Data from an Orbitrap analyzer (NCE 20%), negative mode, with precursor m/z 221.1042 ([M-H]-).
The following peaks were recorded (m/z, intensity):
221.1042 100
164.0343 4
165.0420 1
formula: C10H14N4O2
fragments: 164.0343 C6H4N4O2-
smiles: CC(C)Cn1c(=O)n(C)c(=O)c2[nH]cnc21
name: 3-Isobutyl-1-methylxanthine
